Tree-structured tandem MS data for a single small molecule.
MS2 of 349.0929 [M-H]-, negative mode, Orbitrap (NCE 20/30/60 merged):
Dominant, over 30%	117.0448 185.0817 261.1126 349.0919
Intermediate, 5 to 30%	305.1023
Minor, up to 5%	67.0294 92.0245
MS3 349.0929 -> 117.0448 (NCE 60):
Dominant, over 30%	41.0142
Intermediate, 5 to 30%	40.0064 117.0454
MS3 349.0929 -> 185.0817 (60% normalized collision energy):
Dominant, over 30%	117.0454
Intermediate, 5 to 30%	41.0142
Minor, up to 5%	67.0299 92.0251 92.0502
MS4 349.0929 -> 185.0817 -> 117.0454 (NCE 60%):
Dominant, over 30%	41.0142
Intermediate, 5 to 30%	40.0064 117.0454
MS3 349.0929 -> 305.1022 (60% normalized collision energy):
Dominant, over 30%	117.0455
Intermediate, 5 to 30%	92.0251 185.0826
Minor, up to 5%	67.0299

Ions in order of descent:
C18H13N4O4- -(CO2)-> C17H13N4O2-
State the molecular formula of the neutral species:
C18H14N4O4
Tentative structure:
O=C(O)c1cccc(Nc2ccnc(Nc3cccc(C(=O)O)c3)n2)c1
